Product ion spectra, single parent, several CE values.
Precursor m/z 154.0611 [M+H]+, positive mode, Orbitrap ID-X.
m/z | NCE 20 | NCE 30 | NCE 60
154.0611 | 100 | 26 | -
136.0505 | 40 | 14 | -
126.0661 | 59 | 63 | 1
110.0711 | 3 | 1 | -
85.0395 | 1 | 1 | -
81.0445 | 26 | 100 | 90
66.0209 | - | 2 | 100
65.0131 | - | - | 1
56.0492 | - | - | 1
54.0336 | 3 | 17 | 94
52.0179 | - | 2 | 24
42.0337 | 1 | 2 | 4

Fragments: 136.0505 C6H6N3O+; 126.0661 C5H8N3O+; 81.0445 C4H5N2+
Formula: C6H7N3O2
Smiles: CNc1cnc(C(=O)O)cn1
